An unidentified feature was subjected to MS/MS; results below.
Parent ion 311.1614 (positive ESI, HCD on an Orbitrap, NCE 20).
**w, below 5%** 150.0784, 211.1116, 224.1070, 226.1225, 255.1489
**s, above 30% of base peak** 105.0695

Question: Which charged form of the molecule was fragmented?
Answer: [M+H]+
Question: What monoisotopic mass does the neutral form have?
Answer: 310.1542
Question: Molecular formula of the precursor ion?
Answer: C16H19N6O+
Question: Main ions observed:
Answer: 211.1116 C15H15O+, 105.0695 C8H9+
Question: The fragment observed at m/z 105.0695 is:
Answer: C8H9+
Question: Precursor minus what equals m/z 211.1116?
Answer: CH4N6
Question: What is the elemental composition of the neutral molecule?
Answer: C16H18N6O
Question: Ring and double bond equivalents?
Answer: 11
Question: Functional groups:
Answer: benzene ring
Question: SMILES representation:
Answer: Cc1cccc(COc2ccc(CNn3nnnc3N)cc2)c1
